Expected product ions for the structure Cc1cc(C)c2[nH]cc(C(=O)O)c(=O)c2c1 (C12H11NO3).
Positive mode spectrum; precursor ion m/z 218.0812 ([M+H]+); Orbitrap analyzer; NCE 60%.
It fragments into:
big peaks: 144.081	143.073. mid-size peaks: 218.081	172.076	156.081	129.057	117.070	117.057	115.054	91.054. small peaks: 200.071	145.065	142.065	128.062	128.050	118.065	116.062	116.050	103.054.
